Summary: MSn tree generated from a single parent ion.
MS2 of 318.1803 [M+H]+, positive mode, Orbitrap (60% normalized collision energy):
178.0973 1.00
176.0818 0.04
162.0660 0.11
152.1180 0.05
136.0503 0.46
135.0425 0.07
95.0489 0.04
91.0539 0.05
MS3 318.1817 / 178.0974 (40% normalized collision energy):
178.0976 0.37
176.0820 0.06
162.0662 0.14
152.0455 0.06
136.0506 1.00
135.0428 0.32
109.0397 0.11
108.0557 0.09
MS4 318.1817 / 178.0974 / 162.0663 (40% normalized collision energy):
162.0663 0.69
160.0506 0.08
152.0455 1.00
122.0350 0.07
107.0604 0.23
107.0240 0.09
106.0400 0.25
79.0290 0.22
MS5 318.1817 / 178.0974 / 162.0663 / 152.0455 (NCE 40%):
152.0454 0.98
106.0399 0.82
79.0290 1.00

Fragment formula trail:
C17H24N3O3+, minus C8H12O2 gives C9H12N3O+, minus CH4 gives C8H8N3O+
formula: C17H23N3O3
smiles: C(=O)(O)C1(C(=O)Nc2cnc(CC(C)C)nc2)CC2(CCC2)C1
